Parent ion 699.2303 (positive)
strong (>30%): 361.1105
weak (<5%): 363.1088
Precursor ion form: [2M+Na]+
Exact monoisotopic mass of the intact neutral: 338.1201
Candidate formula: C18H18N4OS
What's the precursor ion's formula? C36H36N8NaO2S2+
Q: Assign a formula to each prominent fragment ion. 361.1105 C18H18N4NaOS+
Note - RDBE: 12
Which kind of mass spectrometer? Bruker timsTOF Pro 2
Collision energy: 40 eV
Collision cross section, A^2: 254.1
